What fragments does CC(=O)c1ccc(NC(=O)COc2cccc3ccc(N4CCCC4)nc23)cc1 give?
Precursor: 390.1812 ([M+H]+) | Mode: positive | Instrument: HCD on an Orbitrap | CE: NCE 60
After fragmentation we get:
MZ 70.0651; h 7; annotation C4H8N+ | MZ 145.0521; h 4; annotation C9H7NO+ | MZ 159.0679; h 34; annotation C10H9NO+ | MZ 171.0681; h 5; annotation C11H9NO+ | MZ 172.0759; h 10 | MZ 185.0711; h 100; annotation C11H9N2O+ | MZ 186.0789; h 53; annotation C11H10N2O+ | MZ 197.1080; h 2; annotation C13H13N2+ | MZ 213.1024; h 4; annotation C13H13N2O+ | MZ 214.1103; h 6; annotation C13H14N2O+ | MZ 215.1183; h 3; annotation C13H15N2O+ | MZ 227.1182; h 41; annotation C14H15N2O+
